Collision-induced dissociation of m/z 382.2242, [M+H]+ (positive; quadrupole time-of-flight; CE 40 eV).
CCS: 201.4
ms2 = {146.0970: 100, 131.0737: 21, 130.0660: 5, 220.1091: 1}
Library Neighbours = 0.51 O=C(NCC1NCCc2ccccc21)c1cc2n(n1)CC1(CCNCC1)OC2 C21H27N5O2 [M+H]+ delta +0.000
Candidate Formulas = C21H27N5O2 (+1.2 ppm), C17H32FNO7 (+1.7 ppm), C18H28FN5O3 (-1.8 ppm), C18H33F2NO3S (+5.3 ppm), C19H26F3N5 (+7.6 ppm); 35 CHNOPSFCl formulas within 10 ppm
Formula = C21H27N5O2
Fragments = 146.0970 C10H12N+, 131.0737 C9H9N+, 130.0660 C9H8N+
Smiles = CC1(C)Nc2ccccc2C1NC(=O)c1cc2n(n1)CC1(CCNCC1)OC2
